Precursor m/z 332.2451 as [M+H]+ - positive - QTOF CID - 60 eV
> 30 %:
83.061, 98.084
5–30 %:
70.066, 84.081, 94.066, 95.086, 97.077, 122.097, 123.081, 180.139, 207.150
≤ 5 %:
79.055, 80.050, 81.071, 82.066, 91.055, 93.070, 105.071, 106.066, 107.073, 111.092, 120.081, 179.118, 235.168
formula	C18H29N5O
smiles	CN1CCN(CCCC2(C#N)CCOCC2)CC1c1nccn1C
